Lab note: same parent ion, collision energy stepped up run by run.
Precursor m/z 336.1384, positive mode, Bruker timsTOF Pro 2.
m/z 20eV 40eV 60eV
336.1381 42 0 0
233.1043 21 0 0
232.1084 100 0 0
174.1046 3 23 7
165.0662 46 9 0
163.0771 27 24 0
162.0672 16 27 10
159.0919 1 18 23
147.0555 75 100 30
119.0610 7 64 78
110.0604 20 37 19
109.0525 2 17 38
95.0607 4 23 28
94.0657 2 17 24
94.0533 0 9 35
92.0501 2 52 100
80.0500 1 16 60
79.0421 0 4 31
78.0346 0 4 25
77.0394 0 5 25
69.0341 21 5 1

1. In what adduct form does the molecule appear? [M+H]+
2. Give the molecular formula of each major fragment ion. 159.0919 C10H11N2+, 147.0555 C8H7N2O+, 110.0604 C6H8NO+, 109.0525 C6H7NO+, 95.0607 C5H7N2+, 94.0533 C5H6N2+, 77.0394 C6H5+
3. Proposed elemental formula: C16H21N3O3S
4. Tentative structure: CC(C)c1nc(COc2cccc(N=S3(=O)CCCC3)c2)no1
5. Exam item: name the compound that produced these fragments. 1-[(3-{[5-(propan-2-yl)-1,2,4-oxadiazol-3-yl]methoxy}phenyl)imino]-1lambda6-thiolan-1-one
